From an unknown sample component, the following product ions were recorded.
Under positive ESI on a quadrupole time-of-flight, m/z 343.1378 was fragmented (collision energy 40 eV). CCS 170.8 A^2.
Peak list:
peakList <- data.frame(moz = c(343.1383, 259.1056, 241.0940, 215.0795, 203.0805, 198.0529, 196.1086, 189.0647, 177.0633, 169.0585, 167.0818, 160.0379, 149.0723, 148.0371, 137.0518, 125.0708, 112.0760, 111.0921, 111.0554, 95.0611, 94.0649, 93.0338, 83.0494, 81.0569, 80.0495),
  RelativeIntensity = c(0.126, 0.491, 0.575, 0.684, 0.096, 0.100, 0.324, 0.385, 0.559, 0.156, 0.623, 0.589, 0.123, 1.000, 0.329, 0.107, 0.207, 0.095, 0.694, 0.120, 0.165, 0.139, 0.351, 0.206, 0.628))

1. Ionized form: [M+H]+
2. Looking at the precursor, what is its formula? C15H18F3N4O2+
3. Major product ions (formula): 241.0940 C12H12F3N2+, 215.0795 C10H10F3N2+, 177.0633 C7H8F3N2+, 167.0818 C8H11N2O2+, 160.0379 C7H5F3N+, 148.0371 C6H5F3N+, 111.0554 C5H7N2O+, 80.0495 C5H6N+
4. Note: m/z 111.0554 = C5H7N2O+
5. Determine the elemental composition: C15H17F3N4O2
6. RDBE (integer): 8
7. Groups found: secondary amine; pyridine; trifluoromethyl
8. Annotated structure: Cc1noc(C2CCC(CNCc3ncccc3C(F)(F)F)O2)n1
